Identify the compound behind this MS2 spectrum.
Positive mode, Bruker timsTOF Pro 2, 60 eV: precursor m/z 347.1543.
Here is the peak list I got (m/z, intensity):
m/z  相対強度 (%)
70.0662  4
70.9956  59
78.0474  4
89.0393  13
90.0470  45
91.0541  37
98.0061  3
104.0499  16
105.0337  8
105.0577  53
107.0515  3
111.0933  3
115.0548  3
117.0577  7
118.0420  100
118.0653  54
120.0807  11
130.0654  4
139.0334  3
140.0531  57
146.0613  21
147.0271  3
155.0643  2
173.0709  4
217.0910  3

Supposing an [M+H]+ ion, M works out to 347.1543 - 1.0073 = 346.1470 Da.
Filtering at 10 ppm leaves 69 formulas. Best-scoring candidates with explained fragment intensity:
C14H23FN4O3S -1.3 ppm, 99%
C17H22N4O2S +2.0 ppm, 99%
C12H23ClN8S +4.4 ppm, 98%
Although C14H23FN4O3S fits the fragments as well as C17H22N4O2S does, the formula is C17H22N4O2S (+2.0 ppm, RDBE 9).
Annotated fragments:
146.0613 C9H8NO+, loss of C8H15N3OS
140.0531 C7H10NS+, loss of C10H13N3O2
120.0807 C8H10N+, loss of C9H13N3O2S
118.0653 C8H8N+, loss of C9H15N3O2S
105.0577 C7H7N+, loss of C10H16N3O2S
104.0499 C7H6N+, loss of C10H17N3O2S
91.0541 C7H7+, loss of C10H16N4O2S; benzyl/tropylium
90.0470 C7H6+, loss of C10H17N4O2S
89.0393 C7H5+, loss of C10H18N4O2S
Formula C17H22N4O2S - structure CC(C)c1nc(CNCc2ccc(C(=O)NCC(N)=O)cc2)cs1.
